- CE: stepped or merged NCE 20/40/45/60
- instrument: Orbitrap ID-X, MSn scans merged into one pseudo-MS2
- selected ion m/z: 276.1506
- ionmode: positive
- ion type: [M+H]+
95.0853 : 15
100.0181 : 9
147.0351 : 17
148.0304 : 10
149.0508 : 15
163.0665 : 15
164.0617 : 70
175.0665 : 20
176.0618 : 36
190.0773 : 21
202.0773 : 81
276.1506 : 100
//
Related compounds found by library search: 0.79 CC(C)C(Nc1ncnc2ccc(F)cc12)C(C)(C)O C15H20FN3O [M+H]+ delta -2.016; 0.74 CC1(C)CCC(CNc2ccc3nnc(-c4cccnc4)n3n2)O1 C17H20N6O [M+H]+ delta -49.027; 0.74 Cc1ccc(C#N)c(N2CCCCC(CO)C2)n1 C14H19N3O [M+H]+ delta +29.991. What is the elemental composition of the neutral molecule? C15H18FN3O. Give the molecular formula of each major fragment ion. 202.0773 C11H9FN3+; 190.0773 C10H9FN3+; 176.0618 C9H7FN3+; 175.0665 C10H8FN2+; 164.0617 C8H7FN3+; 149.0508 C8H6FN2+; 147.0351 C8H4FN2+; 95.0853 C7H11+. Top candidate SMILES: c12ccc(F)cc1c(NCC1CCC(C)(C)O1)ncn2.
